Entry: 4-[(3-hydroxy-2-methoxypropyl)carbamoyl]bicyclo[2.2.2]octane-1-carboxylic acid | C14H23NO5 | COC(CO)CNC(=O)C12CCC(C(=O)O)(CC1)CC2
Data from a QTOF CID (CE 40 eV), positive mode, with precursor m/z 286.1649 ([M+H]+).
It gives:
Ion m/z	int	assignment
79.055	28	C6H7+
81.071	11	C6H9+
91.055	10	C7H7+
105.070	5	C8H9+
107.086	100	C8H11+
109.102	4	C8H13+
111.045	19	C6H7O2+
125.097	9	C8H13O+
135.081	17	C9H11O+
153.092	28	C9H13O2+
198.113	10	C10H16NO3+
254.140	4	C13H20NO4+
CCS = 167.9
